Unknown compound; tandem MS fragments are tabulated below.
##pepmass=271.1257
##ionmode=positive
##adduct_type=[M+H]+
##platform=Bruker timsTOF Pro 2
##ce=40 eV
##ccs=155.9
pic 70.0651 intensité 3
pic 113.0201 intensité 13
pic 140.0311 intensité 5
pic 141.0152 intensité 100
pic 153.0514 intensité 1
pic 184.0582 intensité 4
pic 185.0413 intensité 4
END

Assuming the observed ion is [M+H]+, M is 271.1257 - 1.0073 = 270.1184 Da.
Filtering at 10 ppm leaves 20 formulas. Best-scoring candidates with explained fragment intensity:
C8H22N4O2S2 0.0 ppm, 100%
C13H16F2N2O2 +1.6 ppm, 100%
C8H14N8O3 -1.7 ppm, 100%
C10H23ClN2O2S +5.7 ppm, 97%
No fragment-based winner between C13H16F2N2O2 and C8H14N8O3; C13H16F2N2O2 is assigned (+1.6 ppm, RDBE 6).
Identify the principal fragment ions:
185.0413 C9H7F2O2+, loss of C4H10N2
184.0582 C9H8F2NO+, loss of morpholine (C4H9NO)
141.0152 C7H3F2O+, loss of C6H14N2O
140.0311 C7H4F2N+, loss of C6H13NO2
113.0201 C6H3F2+, loss of C7H14N2O2
Here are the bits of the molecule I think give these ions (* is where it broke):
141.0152 *C(=O)c1cccc(F)c1F
113.0201 *c1cccc(F)c1F
Compound: CC(N)C1CN(C(=O)c2cccc(F)c2F)CCO1; Formula: C13H16F2N2O2
